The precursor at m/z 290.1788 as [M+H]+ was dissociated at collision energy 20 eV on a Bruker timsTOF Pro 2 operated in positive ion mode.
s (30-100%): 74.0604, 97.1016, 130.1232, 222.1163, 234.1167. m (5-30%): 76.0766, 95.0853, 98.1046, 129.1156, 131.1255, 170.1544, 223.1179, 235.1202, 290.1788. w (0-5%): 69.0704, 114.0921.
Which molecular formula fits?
C14H27NO3S
Notes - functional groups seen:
sulfonamide, morpholine
Structure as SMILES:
CC(C)C1CN(S(=O)(=O)CC2CCCCC2)CCO1
